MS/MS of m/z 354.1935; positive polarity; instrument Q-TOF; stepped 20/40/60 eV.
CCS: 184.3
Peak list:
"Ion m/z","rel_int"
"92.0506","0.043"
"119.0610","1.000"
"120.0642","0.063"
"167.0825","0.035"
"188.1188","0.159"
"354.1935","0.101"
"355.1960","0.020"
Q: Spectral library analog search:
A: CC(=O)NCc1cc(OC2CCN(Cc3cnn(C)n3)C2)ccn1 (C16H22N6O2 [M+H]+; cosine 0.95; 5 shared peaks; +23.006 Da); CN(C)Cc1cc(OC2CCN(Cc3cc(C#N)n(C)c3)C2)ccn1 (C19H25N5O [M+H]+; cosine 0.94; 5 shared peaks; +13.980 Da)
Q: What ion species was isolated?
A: [M+H]+
Q: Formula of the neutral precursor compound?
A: C19H23N5O2
Q: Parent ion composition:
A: C19H24N5O2+
Q: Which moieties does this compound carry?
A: amide, tertiary amine, nitrile, pyridine, pyrrolidine
Q: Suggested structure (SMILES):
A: CC(=O)NCc1cc(OC2CCN(Cc3cc(C#N)n(C)c3)C2)ccn1
